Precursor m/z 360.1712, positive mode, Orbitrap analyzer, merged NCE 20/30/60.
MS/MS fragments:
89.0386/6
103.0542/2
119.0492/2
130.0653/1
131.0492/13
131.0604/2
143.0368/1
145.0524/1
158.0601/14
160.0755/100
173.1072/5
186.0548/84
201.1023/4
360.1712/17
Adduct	[M+H]+
Neutral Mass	359.1634
Precursor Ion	C22H22N3O2+
Fragments	186.0548 C11H8NO2+, 160.0755 C10H10NO+, 158.0601 C10H8NO+
Formula	C22H21N3O2
Rdbe	14
Groups	amide, benzene ring, pyridine, indole
Smiles	CC(C)n1ccc2c(NC(=O)c3cn(C)c(=O)c4ccccc34)cccc21
